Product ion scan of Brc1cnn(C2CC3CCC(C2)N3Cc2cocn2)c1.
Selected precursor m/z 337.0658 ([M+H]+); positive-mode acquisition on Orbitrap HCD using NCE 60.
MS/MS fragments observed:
| m/z | rel. int. | ion |
|---|---|---|
| 54.0337 | 439 | C3H4N+ |
| 68.0493 | 224 | C4H6N+ |
| 82.0285 | 590 | C4H4NO+ |
| 100.0391 | 300 |  |
| 108.0806 | 162 | C7H10N+ |
| 110.0962 | 366 | C7H12N+ |
| 149.0708 | 218 | C8H9N2O+ |
| 191.1178 | 999 | C11H15N2O+ |
